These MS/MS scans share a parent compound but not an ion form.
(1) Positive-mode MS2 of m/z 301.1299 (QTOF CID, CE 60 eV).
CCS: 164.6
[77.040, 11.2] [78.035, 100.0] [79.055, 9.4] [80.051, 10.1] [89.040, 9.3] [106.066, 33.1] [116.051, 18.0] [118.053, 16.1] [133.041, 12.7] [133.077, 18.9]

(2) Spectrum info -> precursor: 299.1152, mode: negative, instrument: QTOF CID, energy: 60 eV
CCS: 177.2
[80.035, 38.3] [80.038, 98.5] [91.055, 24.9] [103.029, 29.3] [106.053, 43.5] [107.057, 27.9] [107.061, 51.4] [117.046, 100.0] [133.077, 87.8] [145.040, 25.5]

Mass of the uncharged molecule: 300.1226 from 301.1299 as [M+H]+; 300.1225 from 299.1152 as [M-H]-.
- Molecular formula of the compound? C15H16N4O3
- Annotate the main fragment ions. from the [M-H]- precursor, 133.077 C8H9N2-; 117.046 C7H5N2-; 107.061 C6H7N2-; 103.029 C6H3N2-; 80.038 C4H4N2-
- Structural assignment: O=C(O)c1cn[nH]c1C1CCCCN1C(=O)c1ccccn1
